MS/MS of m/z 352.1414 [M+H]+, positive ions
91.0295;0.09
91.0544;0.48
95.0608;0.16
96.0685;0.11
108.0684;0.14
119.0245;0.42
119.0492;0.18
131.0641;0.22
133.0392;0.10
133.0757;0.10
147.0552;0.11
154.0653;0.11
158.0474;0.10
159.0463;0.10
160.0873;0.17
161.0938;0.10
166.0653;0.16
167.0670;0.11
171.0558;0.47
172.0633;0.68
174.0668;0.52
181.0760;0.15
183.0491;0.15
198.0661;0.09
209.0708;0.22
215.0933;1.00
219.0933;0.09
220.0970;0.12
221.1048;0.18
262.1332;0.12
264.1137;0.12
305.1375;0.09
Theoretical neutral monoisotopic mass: 351.1331. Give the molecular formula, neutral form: C18H17N5O3. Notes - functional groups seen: amide, nitro, benzene ring, pyridine, pyrazole. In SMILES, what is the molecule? Cc1cc(C)n(-c2ccc(NC(=O)c3cccc([N+](=O)[O-])c3C)cn2)n1. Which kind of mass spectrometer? Bruker timsTOF Pro 2. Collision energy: 60 eV. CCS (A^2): 193.5.
